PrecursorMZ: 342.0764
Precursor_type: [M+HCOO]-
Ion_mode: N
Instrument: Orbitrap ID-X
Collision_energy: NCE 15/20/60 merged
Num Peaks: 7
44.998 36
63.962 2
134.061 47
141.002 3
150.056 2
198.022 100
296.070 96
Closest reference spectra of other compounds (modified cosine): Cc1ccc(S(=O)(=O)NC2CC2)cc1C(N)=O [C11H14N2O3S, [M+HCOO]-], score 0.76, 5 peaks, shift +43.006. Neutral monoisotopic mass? 297.0783. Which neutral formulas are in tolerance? C12H15N3O4S (-0.4 ppm), C10H17FNO6P (+1.5 ppm), C13H16FN3S2 (+4.1 ppm), C9H16FN3O5S (-4.3 ppm); 20 CHNOPSFCl formulas within 5 ppm. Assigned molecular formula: C12H15N3O4S. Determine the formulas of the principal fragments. 296.070 C12H14N3O4S-, 198.022 C8H8NO3S-, 134.061 C8H8NO-. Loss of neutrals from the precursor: CH2O2 (formic acid from the adduct) to 296.070. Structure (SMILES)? CNC(=O)c1cccc(S(=O)(=O)N2CCNC(=O)C2)c1.
